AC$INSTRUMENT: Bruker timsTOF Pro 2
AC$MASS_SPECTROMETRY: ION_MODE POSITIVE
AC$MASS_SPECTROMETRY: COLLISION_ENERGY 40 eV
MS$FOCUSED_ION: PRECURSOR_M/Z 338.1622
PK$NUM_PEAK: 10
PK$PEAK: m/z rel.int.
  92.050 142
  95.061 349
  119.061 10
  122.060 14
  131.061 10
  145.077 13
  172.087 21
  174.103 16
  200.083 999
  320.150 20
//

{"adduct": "[M+H]+", "formula": "C18H19N5O2", "smiles": "COc1ccc(C)nc1NC(=O)c1ccc(-n2nc(C)cc2C)nc1"}
